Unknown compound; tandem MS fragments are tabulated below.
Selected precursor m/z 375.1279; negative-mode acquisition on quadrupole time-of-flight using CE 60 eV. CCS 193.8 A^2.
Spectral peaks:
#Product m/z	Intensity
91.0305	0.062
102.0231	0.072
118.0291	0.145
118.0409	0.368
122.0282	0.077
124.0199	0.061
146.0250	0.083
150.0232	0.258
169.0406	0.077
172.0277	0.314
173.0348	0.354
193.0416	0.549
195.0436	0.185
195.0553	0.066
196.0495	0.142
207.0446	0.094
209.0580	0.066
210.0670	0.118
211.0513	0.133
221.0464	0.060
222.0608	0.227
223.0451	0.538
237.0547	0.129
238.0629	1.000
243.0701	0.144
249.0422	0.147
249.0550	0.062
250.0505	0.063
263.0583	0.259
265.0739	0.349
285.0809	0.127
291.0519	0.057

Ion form [M-H]-; neutral M computed as 375.1279 + 1.0073 = 376.1352.
113 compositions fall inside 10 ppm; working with C18H18F2N4O3 (+1.3 ppm; RDBE 11).
Here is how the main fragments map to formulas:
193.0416 C9H6FN2O2-, loss of C9H11FN2O
173.0348 C9H5N2O2-, loss of C9H12F2N2O
172.0277 C9H4N2O2-, loss of C9H13F2N2O
150.0232 C7H3FN2O-, loss of C11H14FN2O2
122.0282 C6H3FN2-, loss of C12H14FN2O3
118.0409 C6H4N3-, loss of C12H13F2NO3
91.0305 C5H3N2-, loss of C13H14F2N2O3
Fragmentation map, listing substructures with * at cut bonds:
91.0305 *Nc1cc(*)ccn1
Annotation: c1(NC(=O)C(C)C)cc(C(=O)Nc2cc(NC(C)=O)c(F)cc2F)ccn1, C18H18F2N4O3
